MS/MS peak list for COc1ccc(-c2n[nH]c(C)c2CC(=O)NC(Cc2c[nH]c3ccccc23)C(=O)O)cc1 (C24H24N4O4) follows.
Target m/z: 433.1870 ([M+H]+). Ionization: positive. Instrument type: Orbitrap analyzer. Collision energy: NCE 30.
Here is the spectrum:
30-100%: 229.0971 [C13H13N2O2+]	201.1021 [C12H13N2O+] | 5-30%: 188.0706 [C11H10NO2+]	159.0916 [C10H11N2+] | 0-5%: 387.1816 [C23H23N4O2+]	247.1075 [C13H15N2O3+]	246.1234 [C13H16N3O2+]	205.0972 [C11H13N2O2+]
